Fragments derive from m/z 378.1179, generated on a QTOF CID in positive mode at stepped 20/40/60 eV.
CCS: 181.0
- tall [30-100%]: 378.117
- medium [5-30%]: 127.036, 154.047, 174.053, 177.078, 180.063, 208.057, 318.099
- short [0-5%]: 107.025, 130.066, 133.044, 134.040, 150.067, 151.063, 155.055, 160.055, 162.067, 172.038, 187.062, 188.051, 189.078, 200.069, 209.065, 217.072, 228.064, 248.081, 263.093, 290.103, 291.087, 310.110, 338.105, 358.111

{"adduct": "[M+H]+", "precursor_ion": "C17H15F3N5O2+", "fragments": "318.099 C17H12N5O2+; 290.103 C16H12N5O+; 174.053 C8H7F3N+", "formula": "C17H14F3N5O2", "groups": "lactam, aniline nitrogen, benzene ring, pyrimidine, trifluoromethyl", "smiles": "Cc1noc2ncnc(NC3CCN(c4ccccc4C(F)(F)F)C3=O)c12"}
